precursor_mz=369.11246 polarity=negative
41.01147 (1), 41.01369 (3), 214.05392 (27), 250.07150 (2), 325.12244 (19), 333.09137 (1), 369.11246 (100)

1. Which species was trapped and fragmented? [M-H]-
2. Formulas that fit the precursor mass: C10H21ClFN8O2P (-0.1 ppm), C16H22N2O6S (-0.3 ppm), C12H18F4N6OS (-0.4 ppm), C9H16F6N6O3 (+2.5 ppm); 62 CHNOPSFCl formulas within 5 ppm
3. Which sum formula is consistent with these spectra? C16H22N2O6S
4. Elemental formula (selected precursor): C16H21N2O6S-
5. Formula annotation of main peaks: 325.12244 C15H21N2O4S-, 214.05392 C9H12NO3S-
6. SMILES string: Cc1oc(C(=O)N2CCCC(C(=O)O)C2)cc1S(=O)(=O)N1CCCC1
7. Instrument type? Orbitrap ID-X
8. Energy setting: NCE 20
